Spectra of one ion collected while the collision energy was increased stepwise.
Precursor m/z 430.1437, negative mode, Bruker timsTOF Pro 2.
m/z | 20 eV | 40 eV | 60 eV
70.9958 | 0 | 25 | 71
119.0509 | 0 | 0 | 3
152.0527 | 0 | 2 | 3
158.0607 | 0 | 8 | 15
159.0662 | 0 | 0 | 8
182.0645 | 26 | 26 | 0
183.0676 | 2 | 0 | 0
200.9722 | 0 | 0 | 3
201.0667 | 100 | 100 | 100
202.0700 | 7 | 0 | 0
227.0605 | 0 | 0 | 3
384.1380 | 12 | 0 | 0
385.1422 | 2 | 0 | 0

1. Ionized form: [M+HCOO]-
2. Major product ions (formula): 384.1380 C20H22N3O3S-, 201.0667 C11H9N2O2-, 182.0645 C9H12NOS-
3. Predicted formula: C20H23N3O3S
4. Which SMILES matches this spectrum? Cc1nc(C2CCCOC2)sc1C(=O)N1Cc2ccccc2CC1C(N)=O
